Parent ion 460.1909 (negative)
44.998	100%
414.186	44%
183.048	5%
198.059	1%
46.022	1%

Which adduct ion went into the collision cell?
[M+HCOO]-
Formula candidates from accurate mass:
C22H29N3O3S (-0.6 ppm), C30H25NO (-2.2 ppm), C20H34NO4PS (-4.6 ppm), C16H34ClN3O5S (+4.6 ppm); 50 CHNOPSFCl formulas within 5 ppm
Deduce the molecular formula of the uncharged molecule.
C22H29N3O3S
What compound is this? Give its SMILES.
Cc1cc(C)c(S(=O)(=O)N2CCC(C(=O)NCc3ccc(C)nc3)CC2)c(C)c1
Instrument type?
Orbitrap ID-X
Which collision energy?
NCE 20%
